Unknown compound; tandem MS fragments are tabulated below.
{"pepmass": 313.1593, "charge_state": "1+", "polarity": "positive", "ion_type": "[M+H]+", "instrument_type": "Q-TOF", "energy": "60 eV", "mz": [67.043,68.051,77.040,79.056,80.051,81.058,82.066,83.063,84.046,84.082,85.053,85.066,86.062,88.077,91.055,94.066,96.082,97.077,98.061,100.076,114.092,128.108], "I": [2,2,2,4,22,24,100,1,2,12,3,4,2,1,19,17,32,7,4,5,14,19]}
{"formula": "C15H24N2O3S", "smiles": "COC1CC(CN(C)S(=O)(=O)c2cccc(C)c2)N(C)C1"}
